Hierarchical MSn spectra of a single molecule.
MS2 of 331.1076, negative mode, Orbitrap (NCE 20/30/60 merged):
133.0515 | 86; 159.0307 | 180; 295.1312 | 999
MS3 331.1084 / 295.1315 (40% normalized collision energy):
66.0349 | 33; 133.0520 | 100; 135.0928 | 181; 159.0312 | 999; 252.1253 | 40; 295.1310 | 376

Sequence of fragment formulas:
C15H16ClN6O-, minus ClH gives C15H15N6O-
1. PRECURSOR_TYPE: [M+Cl]-
2. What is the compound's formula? C15H16N6O
3. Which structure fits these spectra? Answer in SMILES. Cn1nc2c(c1C(=O)Nc1ccc3ncnn3c1)CCCC2
